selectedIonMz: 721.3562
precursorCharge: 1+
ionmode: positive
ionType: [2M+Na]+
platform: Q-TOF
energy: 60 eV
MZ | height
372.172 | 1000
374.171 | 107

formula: C18H27N3O2S
